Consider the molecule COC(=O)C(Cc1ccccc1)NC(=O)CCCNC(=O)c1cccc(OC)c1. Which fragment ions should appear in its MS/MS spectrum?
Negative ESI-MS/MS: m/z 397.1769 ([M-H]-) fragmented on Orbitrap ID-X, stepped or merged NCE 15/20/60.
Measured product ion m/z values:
    41.9979;0.406
    83.0606;0.123
    91.0544;0.064
    116.0496;0.284
    118.0653;0.178
    123.0315;0.032
    150.0547;0.117
    151.0389;0.051
    158.0962;0.082
    190.0861;0.036
    192.0453;0.047
    202.0859;0.068
    213.1017;0.040
    229.0960;0.027
    230.1043;0.097
    235.1071;0.054
    237.0902;0.049
    321.1588;0.776
    365.1486;1.000
